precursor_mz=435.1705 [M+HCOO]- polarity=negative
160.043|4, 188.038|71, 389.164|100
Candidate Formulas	C19H26N4O3S (-0.7 ppm), C12H32ClN6O2PS (-2.7 ppm), C22H22N4O3 (+8.0 ppm); 109 CHNOPSFCl formulas within 10 ppm
Formula	C19H26N4O3S
Neutral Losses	CH2O2 (formic acid from the adduct) to 389.164
Groups	sulfone; urea; benzene ring; pyrazole
Smiles	Cc1cn(C(C)c2ccccc2)nc1NC(=O)NCC1CCS(=O)(=O)CC1
Instrument	Bruker timsTOF Pro 2
Collision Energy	20 eV
Ccs	215.6
